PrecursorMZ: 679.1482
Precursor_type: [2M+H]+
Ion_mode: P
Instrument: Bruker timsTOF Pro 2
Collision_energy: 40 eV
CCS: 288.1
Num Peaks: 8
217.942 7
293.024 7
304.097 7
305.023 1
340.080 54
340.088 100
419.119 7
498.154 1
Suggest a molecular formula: C14H17N3O3S2
